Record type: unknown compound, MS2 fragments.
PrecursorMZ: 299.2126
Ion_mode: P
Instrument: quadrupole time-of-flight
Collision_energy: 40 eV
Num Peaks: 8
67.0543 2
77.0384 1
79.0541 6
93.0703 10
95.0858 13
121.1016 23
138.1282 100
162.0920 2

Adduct [M+H]+ -> M = 299.2126 - 1.0073 = 298.2053 Da
Mass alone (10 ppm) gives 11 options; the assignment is C19H26N2O, error +2.7 ppm, RDBE 8.
Annotated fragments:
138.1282 C9H16N+, loss of C10H11NO
121.1016 C9H13+, loss of C10H14N2O
95.0858 C7H11+, loss of C12H16N2O
93.0703 C7H9+, loss of C12H18N2O
79.0541 C6H7+, loss of C13H20N2O
Annotation: Cc1cccc2c1CCN2C(=O)C1CCC2CCCCC2N1, C19H26N2O
Stereoisomers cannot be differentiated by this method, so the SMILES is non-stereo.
